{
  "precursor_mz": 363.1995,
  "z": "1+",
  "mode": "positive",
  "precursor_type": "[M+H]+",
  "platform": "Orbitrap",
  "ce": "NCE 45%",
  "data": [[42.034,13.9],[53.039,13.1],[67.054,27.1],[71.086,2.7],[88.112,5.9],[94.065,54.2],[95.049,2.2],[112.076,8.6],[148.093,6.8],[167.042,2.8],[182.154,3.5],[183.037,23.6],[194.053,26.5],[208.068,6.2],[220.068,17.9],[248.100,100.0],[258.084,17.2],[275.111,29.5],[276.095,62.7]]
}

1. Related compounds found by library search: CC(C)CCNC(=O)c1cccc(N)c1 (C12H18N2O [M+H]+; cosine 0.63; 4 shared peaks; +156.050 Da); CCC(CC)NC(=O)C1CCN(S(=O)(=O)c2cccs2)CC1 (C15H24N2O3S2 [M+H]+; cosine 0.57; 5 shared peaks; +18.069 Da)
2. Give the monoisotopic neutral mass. 362.1918
3. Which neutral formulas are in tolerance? C19H24F2N4O (+1.1 ppm), C18H31FO4S (-1.3 ppm), C15H29F3O6 (+1.7 ppm), C18H28F2O5 (+4.8 ppm); 23 CHNOPSFCl formulas within 5 ppm
4. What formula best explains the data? C19H24F2N4O
5. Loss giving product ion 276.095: C5H13N
6. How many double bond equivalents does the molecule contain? 9
7. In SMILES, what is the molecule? Fc1cc2nc(N3CCCC(C(=O)NC(C)CCC)C3)cnc2cc1F
